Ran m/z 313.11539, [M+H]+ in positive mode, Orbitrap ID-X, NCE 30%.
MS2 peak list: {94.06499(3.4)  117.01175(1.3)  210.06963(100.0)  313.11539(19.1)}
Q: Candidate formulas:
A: C13H20N4OS2 (+0.8 ppm), C11H22FN2O3PS (+2.7 ppm), C12H16N4O6 (+3.6 ppm), C10H13FN8O3 (-4.3 ppm), C18H17FN2S (-4.9 ppm); 28 CHNOPSFCl formulas within 5 ppm
Q: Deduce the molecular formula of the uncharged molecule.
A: C13H20N4OS2
Q: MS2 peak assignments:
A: 210.06963 C9H12N3OS+; 94.06499 C6H8N+
Q: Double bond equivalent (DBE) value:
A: 6
Q: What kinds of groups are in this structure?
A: amide; thioether; piperidine
Q: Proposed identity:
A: 4-[1-(5-methyl-1,3,4-thiadiazol-2-yl)piperidine-3-carbonyl]thiomorpholine
Q: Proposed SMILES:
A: Cc1nnc(N2CCCC(C(=O)N3CCSCC3)C2)s1
